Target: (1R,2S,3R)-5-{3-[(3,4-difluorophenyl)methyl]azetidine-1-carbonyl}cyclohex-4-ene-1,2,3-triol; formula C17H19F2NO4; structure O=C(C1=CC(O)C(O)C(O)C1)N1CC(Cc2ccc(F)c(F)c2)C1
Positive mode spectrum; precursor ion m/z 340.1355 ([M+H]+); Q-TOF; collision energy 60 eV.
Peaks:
65.038, 4
77.038, 3
83.049, 5
93.034, 8
94.065, 4
101.020, 5
121.029, 4
127.036, 100
145.045, 4
146.053, 8
147.060, 9
151.036, 6
152.043, 10
164.043, 3
165.051, 5
167.067, 5
